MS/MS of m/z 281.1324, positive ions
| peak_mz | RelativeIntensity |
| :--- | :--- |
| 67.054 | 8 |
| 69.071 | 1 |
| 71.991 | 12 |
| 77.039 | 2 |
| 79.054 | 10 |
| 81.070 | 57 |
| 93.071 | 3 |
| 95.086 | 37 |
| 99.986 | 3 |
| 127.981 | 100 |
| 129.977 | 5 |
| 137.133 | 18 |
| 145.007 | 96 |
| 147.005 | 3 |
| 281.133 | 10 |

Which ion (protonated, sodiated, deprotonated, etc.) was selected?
[M+H]+
Formula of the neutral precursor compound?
C14H20N2O2S
Deduce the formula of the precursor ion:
C14H21N2O2S+
Compound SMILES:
O=C(NC1CCCCC12CCCC2)c1csc(=O)[nH]1
Which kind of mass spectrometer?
Bruker timsTOF Pro 2
Which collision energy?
stepped 20/40/60 eV
CCS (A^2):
165.7
